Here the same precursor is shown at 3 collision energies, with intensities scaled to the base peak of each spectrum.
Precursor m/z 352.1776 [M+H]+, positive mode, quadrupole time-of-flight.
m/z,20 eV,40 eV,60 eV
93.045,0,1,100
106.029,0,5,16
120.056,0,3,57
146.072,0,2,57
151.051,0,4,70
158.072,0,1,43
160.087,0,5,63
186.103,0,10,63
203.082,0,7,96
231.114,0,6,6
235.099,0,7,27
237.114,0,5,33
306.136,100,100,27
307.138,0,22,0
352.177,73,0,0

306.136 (C17H16N5O+) rules the low-energy spectrum, and 93.045 (C5H5N2+) rules the high-energy one.
fragments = 306.136 C17H16N5O+; 235.099 C14H11N4+; 203.082 C11H11N2O2+; 186.103 C11H12N3+; 160.087 C9H10N3+; 158.072 C9H8N3+; 151.051 C7H7N2O2+; 146.072 C8H8N3+
formula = C19H21N5O2
smiles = CCOC(=O)c1ccc(N2CCC(c3nnc4ccccn34)CC2)nc1
name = ethyl 6-(4-{[1,2,4]triazolo[4,3-a]pyridin-3-yl}piperidin-1-yl)pyridine-3-carboxylate
